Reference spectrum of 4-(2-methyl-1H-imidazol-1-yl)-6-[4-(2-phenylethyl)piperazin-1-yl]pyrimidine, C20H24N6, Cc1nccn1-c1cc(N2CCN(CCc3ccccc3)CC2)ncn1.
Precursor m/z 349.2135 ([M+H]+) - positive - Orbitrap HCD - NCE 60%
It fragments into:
M/Z	int	assignment
349.2130	48	C20H25N6+
257.1507	17	C13H17N6+
230.1401	37	C12H16N5+
203.1165	29	C10H13N5+
202.1086	64	C10H12N5+
188.0929	72	C9H10N5+
176.1055	100	C9H12N4+
161.0820	13	C8H9N4+
121.0632	13	C6H7N3+
105.0696	62	C8H9+
83.0602	36	C4H7N2+
